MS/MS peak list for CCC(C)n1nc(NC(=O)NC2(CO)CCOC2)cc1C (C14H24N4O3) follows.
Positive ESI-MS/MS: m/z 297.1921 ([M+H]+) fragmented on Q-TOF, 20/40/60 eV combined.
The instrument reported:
96.056=8 = C4H6N3+
98.072=33 = C4H8N3+
118.087=16 = C5H12NO2+
124.051=100 = C5H6N3O+
154.135=22 = C8H16N3+
180.114=75 = C9H14N3O+
198.124=10
297.193=89 = C14H25N4O3+
